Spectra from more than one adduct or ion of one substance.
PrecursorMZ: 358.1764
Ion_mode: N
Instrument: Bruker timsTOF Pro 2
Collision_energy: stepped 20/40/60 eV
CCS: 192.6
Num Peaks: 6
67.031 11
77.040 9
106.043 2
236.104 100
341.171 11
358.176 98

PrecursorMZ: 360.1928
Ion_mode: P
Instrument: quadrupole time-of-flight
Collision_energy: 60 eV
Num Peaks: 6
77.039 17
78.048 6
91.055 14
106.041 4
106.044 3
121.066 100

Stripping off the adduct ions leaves 359.1837 from 358.1764 as [M-H]-, 359.1855 from 360.1928 as [M+H]+.
Which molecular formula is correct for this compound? C19H25N3O4
Give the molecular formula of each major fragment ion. from the [M+H]+ precursor, 121.066 C8H9O+; 91.055 C7H7+; 78.048 C6H6+; 77.039 C6H5+
SMILES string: COc1ccc(COCC(=O)NC2CC(Cn3cccn3)CC2O)cc1
